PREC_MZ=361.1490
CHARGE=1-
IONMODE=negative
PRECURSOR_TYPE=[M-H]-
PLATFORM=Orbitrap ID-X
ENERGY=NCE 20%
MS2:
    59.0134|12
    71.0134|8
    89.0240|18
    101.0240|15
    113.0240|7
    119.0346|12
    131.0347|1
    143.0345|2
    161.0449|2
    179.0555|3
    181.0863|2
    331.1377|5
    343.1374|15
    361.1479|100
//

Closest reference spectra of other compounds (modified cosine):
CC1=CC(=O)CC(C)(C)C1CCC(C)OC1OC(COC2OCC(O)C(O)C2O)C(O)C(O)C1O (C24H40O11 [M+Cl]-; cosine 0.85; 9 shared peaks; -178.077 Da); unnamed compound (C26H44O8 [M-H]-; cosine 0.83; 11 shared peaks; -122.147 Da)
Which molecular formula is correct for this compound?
C16H26O9
What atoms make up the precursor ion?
C16H25O9-
Can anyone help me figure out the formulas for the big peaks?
343.1374 C16H23O8-; 101.0240 C4H5O3-; 89.0240 C3H5O3-
Is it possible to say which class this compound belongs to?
Prenol lipids / Terpene glycosides
What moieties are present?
carboxylic acid; alcohol; glycoside
SMILES:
O1C(CO)C(O)C(O)C(O)C1OCC1=C(C)CCC1C(CO)C(=O)O
